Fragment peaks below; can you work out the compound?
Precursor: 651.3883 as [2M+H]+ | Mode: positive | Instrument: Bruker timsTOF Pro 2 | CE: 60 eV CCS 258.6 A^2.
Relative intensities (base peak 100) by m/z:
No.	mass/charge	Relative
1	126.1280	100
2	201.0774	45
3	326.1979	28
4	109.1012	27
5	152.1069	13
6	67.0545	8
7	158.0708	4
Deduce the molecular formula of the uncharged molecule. C18H23N5O
Tentative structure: O=C(NCc1cccc(-n2cncn2)c1)N1CCCC2CCCC21
Compound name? N-{[3-(1H-1,2,4-triazol-1-yl)phenyl]methyl}-octahydro-1H-cyclopenta[b]pyridine-1-carboxamide
